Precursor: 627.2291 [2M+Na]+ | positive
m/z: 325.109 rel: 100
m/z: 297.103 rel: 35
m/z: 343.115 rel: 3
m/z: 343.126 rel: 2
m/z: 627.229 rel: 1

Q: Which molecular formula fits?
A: C15H18N4OS
Q: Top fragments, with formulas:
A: 325.109 C15H18N4NaOS+
Q: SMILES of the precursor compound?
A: Cc1ccc(C)c(C2CCCN2C(=O)Nc2cnns2)c1
Q: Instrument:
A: Bruker timsTOF Pro 2
Q: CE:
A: 20 eV
Q: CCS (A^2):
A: 224.6
